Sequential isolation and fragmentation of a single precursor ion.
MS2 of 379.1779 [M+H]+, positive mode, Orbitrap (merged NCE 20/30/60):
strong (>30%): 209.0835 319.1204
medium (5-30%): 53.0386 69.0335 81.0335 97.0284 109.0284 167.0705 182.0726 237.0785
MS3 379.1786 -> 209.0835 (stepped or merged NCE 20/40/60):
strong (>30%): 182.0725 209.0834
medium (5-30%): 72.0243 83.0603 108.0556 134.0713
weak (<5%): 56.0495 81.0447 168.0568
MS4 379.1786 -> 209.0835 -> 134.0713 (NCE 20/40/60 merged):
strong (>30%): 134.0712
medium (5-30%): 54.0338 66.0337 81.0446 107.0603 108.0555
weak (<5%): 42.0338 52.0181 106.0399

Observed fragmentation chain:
C18H24FN4O4+ -(C9H14O3)-> C9H10FN4O+ -(C2H2FNO)-> C7H8N3+
FORMULA	C18H23FN4O4
SMILES	Cc1nc(N2CCN(C(=O)c3ccc(COC(C)C)o3)CC2)[nH]c(=O)c1F
